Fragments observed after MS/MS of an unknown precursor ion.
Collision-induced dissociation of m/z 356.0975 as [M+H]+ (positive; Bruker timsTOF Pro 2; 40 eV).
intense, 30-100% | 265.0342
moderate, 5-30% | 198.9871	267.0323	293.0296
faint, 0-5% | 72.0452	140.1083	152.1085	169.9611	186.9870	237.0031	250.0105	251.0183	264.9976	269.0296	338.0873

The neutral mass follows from [M+H]+ as 356.0975 - 1.0073 = 355.0902 Da.
Allowing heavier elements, C15H22BrN3O2 fits at +1.9 ppm (RDBE 6).
With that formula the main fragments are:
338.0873 C15H21BrN3O+, loss of water (H2O)
293.0296 C13H14BrN2O+, loss of C2H9NO
265.0342 C12H14BrN2+, loss of C3H9NO2
264.9976 C11H10BrN2O+, loss of C4H13NO
198.9871 C7H8BrN2+, loss of C8H15NO2
186.9870 C6H8BrN2+, loss of C9H15NO2
Rough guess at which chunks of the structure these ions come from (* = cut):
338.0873 *C1(CC(=O)N(C)C)CCCN(c2cc(C)c(Br)cn2)C1
293.0296 *C(=O)CC1(*)CCCN(c2cc(C)c(Br)cn2)C1
265.0342 *CC1(*)CCCN(c2cc(C)c(Br)cn2)C1
264.9976 *CC1(O)CCCN(c2cc(*)c(Br)cn2)C1
The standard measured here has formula C15H22BrN3O2 and structure Cc1cc(N2CCCC(O)(CC(=O)N(C)C)C2)ncc1Br.
